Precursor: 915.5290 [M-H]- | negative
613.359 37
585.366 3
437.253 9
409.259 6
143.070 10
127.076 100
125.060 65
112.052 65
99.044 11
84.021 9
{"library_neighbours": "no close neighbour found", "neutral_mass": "916.5396", "formula": "C47H80O17", "precursor_ion": "C47H79O17-", "class": "Organic oxygen compounds > Organooxygen compounds", "np_class": "Polyketides / Polyethers / Polyether ionophores", "smiles": "COC1CC(OC2CC(C3OC(C)(O)C(C)CC3C)OC2C2(C)CCC(C3(C)CCC4(CC(O)C(C)C(C(C)C5OC(O)(CC(=O)O)C(C)C(OC)C5OC)O4)O3)O2)OC(C)C1OC", "name": "Maduramicin", "main_family": "Thermomonosporaceae", "instrument": "Orbitrap ID-X", "collision_energy": "NCE 20%"}
